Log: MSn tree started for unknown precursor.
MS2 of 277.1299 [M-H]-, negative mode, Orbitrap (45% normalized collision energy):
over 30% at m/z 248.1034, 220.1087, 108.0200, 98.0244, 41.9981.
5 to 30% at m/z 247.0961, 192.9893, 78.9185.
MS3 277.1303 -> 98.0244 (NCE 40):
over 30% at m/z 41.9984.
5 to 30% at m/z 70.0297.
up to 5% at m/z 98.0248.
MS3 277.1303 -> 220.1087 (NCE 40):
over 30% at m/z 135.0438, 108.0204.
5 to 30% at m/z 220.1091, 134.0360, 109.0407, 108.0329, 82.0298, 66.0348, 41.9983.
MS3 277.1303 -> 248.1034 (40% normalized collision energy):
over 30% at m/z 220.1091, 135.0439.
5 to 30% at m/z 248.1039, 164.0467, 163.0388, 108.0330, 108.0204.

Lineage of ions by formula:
C13H17N4O3- -(C9H13N3O)-> C4H4NO2-
C13H17N4O3- -(C2H3NO)-> C11H14N3O2-
C13H17N4O3- -(CH3N)-> C12H14N3O3-
Predicted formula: C13H18N4O3
Annotated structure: O=C1CC(C(=O)Nc2cnn(CC3CCCO3)c2)CN1
